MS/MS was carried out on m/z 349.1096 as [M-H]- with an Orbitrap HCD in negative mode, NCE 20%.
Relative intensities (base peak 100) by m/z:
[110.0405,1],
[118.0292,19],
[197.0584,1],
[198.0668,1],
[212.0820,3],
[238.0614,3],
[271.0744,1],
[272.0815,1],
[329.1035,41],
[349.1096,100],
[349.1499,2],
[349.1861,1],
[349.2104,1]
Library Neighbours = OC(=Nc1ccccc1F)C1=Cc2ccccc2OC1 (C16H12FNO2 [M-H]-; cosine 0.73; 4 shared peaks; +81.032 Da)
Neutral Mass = 350.1179
Candidate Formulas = C19H15FN4O2 (-2.9 ppm), C21H18O5 (+4.1 ppm), C15H11FN10 (+4.7 ppm); 51 CHNOPSFCl formulas within 5 ppm
Formula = C19H15FN4O2
Precursor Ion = C19H14FN4O2-
Fragments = 329.1035 C19H13N4O2-; 238.0614 C13H8N3O2-; 212.0820 C12H10N3O-; 118.0292 C7H4NO-
Neutral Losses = FH (hydrogen fluoride) to 329.1035
Groups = amide; benzene ring; indole; aryl fluoride
Smiles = Cc1nnc(-c2ccc3ccn(CC(=O)Nc4ccccc4F)c3c2)o1
